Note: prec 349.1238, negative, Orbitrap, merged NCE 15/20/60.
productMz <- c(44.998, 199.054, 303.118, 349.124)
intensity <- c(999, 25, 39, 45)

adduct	[M+HCOO]-
formula	C16H20N2O2S
fragments	303.118 C16H19N2O2S-
smiles	O=C(NCCc1ccccc1)NCCC(O)c1ccsc1
